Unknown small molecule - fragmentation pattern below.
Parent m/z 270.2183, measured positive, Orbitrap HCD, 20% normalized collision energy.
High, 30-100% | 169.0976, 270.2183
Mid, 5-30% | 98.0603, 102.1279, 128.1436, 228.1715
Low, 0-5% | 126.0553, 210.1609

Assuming [M+H]+, what neutral mass results? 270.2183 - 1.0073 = 269.2110 Da.
The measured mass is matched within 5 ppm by C14H27N3O2 alone (+2.6 ppm, RDBE 3).
Identify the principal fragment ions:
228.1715 C11H22N3O2+, loss of propene (C3H6)
169.0976 C8H13N2O2+, loss of C6H15N
128.1436 C8H18N+, loss of C6H10N2O2
102.1279 C6H16N+, loss of C8H12N2O2
98.0603 C5H8NO+, loss of C9H20N2O
What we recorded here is pramiracetam, with formula C14H27N3O2 and SMILES CC(C)N(CCNC(=O)CN1CCCC1=O)C(C)C.
